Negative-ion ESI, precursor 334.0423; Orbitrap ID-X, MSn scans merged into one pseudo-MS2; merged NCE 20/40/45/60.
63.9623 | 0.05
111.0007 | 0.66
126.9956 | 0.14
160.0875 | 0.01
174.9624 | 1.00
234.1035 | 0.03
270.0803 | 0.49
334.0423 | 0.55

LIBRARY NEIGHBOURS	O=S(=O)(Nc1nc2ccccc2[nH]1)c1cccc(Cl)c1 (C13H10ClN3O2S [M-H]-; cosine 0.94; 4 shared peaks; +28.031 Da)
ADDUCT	[M-H]-
NEUTRAL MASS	335.0495
FORMULA	C15H14ClN3O2S
FRAGMENTS	174.9624 C6H4ClO2S-; 111.0007 C6H4Cl-; 63.9623 O2S-
SMILES	Cc1cc2nc(NS(=O)(=O)c3ccc(Cl)cc3)[nH]c2cc1C
